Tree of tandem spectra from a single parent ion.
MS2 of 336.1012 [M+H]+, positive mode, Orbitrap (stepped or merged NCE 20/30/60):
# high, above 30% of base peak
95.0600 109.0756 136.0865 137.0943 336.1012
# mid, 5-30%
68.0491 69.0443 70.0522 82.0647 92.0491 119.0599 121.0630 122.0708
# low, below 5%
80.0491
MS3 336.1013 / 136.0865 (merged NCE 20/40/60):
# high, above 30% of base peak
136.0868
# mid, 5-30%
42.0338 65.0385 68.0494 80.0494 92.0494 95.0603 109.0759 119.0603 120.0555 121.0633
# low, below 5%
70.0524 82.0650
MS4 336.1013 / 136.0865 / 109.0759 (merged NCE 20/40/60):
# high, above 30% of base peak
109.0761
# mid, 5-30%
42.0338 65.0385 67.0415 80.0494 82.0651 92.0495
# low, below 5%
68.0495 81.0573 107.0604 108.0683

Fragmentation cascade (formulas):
C15H18N3O4S+, minus C8H8O4S gives C7H10N3+, minus CHN gives C6H9N2+
Question: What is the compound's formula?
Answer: C15H17N3O4S
Question: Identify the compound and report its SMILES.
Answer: Cn1cc(NS(=O)(=O)c2ccc(CC(=O)O)cc2)c(C2CC2)n1
